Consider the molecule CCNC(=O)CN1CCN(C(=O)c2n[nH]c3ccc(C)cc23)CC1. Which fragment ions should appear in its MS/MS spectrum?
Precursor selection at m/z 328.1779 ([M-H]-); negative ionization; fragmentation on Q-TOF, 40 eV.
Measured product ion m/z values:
strong (>30%): 131.0613 [C8H7N2-]
medium (5-30%): 243.1251 [C13H15N4O-] 255.1249 [C14H15N4O-] 257.1395 [C14H17N4O-] 328.1773 [C17H22N5O2-]
weak (<5%): 130.0530 [C8H6N2-] 157.0771 200.0836 [C11H10N3O-]
Ion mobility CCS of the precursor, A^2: 268.8
